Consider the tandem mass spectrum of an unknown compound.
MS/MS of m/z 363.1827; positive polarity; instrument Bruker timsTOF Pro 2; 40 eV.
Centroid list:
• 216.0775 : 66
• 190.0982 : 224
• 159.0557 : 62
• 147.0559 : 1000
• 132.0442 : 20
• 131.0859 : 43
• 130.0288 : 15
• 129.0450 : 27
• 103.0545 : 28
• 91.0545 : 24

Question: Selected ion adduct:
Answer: [M+H]+
Question: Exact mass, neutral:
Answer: 362.1743
Question: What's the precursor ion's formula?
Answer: C21H23N4O2+
Question: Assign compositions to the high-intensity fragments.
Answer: 216.0775 C11H10N3O2+; 190.0982 C10H12N3O+; 159.0557 C9H7N2O+; 147.0559 C8H7N2O+; 131.0859 C10H11+
Question: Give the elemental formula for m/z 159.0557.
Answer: C9H7N2O+
Question: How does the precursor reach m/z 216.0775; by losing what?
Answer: C10H13N
Question: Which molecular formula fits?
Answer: C21H22N4O2
Question: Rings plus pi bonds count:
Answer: 13
Question: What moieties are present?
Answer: urea; benzene ring; pyrimidine
Question: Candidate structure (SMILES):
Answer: CN(Cc1nc2ccccc2c(=O)[nH]1)C(=O)NCC1(c2ccccc2)CC1
